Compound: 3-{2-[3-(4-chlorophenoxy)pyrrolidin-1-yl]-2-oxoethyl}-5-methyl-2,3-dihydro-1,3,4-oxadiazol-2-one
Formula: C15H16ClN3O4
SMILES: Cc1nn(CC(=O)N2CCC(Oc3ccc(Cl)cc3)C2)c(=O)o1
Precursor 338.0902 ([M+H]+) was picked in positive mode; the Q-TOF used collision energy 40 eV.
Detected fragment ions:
- Dominant (30-100%): 125.016 [C7H6Cl+]; 153.011 [C8H6ClO+]; 196.017 [C9H7ClNO2+]; 251.059
- Intermediate (5-30%): 70.067 [C4H8N+]; 82.066 [C5H8N+]; 113.035 [C4H5N2O2+]; 123.056; 124.064; 126.995 [C6H4ClO+]; 141.012 [C7H6ClO+]; 145.066 [C10H9O+]; 146.074; 181.042 [C10H10ClO+]; 198.069 [C10H13ClNO+]; 210.069 [C11H13ClNO+]
Collision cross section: 179.9
